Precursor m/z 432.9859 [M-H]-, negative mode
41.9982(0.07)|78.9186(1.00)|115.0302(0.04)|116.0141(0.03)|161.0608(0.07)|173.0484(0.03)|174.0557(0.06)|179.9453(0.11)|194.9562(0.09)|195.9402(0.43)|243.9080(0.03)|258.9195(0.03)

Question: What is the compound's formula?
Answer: C18H15BrN2O4S
Question: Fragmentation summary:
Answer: 179.9453 C7H3BrN-, 161.0608 C10H9O2-, 78.9186 Br-
Question: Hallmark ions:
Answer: 78.9186 = bromide, 41.9982 = cyanate
Question: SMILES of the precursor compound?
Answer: COc1cccc(C2(C(=O)NS(=O)(=O)c3cc(Br)cc(C#N)c3)CC2)c1
Question: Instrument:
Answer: Orbitrap ID-X
Question: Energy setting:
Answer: NCE 60
